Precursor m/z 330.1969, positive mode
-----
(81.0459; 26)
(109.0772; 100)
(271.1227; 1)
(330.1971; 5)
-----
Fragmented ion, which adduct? [M+H]+. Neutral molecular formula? C14H27N5O2S. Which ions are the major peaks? 109.0772 C6H9N2+, 81.0459 C4H5N2+. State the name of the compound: N-ethyl-4-[(1-ethyl-1H-pyrazol-4-yl)methyl]-N-methyl-1,4-diazepane-1-sulfonamide. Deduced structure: CCN(C)S(=O)(=O)N1CCCN(Cc2cnn(CC)c2)CC1. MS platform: Bruker timsTOF Pro 2. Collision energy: 20/40/60 eV combined.
